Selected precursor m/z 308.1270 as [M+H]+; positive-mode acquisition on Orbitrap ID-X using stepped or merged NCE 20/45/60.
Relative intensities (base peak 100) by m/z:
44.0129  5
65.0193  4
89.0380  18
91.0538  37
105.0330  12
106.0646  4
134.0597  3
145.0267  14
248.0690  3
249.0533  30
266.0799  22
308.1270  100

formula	C14H17F4NO2
fragments	266.0799 C11H12F4NO2+, 249.0533 C11H9F4O2+, 91.0538 C7H7+
smiles	FC(F)C(F)(F)COCc1ccc(C(=O)NC(C)C)cc1
